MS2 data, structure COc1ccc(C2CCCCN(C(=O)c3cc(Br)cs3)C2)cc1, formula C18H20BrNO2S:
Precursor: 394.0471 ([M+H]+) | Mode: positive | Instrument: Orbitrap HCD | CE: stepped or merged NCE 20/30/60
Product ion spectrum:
m=81.0696 h=0.151
m=121.0645 h=0.645
m=188.9002 h=1.000
m=189.1273 h=0.112
m=205.9270 h=0.042
m=217.9271 h=0.121
m=285.9898 h=0.237
m=394.0464 h=0.443
